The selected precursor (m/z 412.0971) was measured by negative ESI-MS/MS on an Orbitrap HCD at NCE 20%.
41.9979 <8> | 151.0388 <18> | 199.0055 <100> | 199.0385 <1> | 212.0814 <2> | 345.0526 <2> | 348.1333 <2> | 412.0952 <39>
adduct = [M-H]-
formula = C20H19N3O5S
smiles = COC(=O)c1ccc(S(=O)(=O)Nc2ccccc2Cc2nc(C3CC3)no2)cc1
